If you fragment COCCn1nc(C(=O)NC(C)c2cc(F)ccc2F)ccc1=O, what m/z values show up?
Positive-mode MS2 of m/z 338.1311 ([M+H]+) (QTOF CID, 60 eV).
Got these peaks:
- 74.0153 | 5
- 75.0233 | 17
- 80.0135 | 7
- 95.0290 | 6
- 101.0394 | 100
- 115.0369 | 2
- 121.0458 | 50
- 123.0552 | 4
- 129.0457 | 7
- 141.0515 | 17
- 166.0619 | 5
CCS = 181.9
